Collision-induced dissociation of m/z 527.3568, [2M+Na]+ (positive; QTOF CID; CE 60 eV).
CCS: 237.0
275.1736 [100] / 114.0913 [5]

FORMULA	C14H24N2O2
FRAGMENTS	275.1736 C14H24N2NaO2+, 114.0913 C6H12NO+
SMILES	O=C(NC1CCCCCC1)NC1CC2CCC1O2
